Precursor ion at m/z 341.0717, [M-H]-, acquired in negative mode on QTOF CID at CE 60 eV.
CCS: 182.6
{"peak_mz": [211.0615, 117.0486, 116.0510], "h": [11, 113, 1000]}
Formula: C16H14N4O3S
Precursor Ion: C16H13N4O3S-
Groups: ester; amide; methoxy; benzene ring; pyrazole; thiazole
Smiles: COC(=O)c1sc(NC(=O)c2ccnn2-c2ccccc2)nc1C
Name: methyl 4-methyl-2-(1-phenyl-1H-pyrazole-5-amido)-1,3-thiazole-5-carboxylate
